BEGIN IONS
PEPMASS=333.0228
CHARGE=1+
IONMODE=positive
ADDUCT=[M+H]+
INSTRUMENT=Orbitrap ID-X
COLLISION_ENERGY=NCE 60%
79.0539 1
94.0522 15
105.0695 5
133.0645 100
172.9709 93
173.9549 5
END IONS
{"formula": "C15H13BrN2O2", "groups": "amide; benzene ring; pyridine; aryl bromide", "smiles": "O=C(Cc1ccc2c(c1)CCO2)Nc1ccc(Br)cn1"}
